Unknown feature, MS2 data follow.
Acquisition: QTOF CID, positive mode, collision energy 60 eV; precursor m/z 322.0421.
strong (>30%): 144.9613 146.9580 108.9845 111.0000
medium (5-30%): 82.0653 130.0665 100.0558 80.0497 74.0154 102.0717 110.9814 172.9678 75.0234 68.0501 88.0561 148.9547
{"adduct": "[M+H]+", "formula": "C13H14Cl2FNO3", "name": "2-(3,4-dichlorophenoxy)-1-[(2S,4S)-4-fluoro-2-(hydroxymethyl)pyrrolidin-1-yl]ethan-1-one", "smiles": "c1cc(OCC(=O)N2CC(F)CC2CO)cc(Cl)c1Cl"}
